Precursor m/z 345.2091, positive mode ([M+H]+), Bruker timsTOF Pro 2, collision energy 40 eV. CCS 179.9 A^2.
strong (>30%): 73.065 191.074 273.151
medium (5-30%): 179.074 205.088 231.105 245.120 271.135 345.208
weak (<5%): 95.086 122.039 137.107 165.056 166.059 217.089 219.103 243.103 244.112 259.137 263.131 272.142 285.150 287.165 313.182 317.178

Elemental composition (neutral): C19H25FN4O
SMILES: COC(C)Cn1c(-c2ccccc2F)nnc1N1CCC2(CCC2)C1
